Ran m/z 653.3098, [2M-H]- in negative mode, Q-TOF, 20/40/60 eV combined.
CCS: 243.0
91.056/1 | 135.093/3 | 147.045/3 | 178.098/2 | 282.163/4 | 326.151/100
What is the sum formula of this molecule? C18H21N3O3. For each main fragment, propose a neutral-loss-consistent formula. 326.151 C18H20N3O3-, 282.163 C17H20N3O-, 135.093 C8H11N2-. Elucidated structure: CC1CCn2ncc(C(=O)NC(Cc3ccccc3)C(=O)O)c2C1.
